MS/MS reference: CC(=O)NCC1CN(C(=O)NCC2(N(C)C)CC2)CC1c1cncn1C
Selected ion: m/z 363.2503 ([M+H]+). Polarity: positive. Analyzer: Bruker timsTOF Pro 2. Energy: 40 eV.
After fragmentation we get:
98.097 22
113.108 15
126.079 29
135.093 15
141.103 63
147.092 14
194.130 28
223.156 100
Ion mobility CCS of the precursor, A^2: 189.8
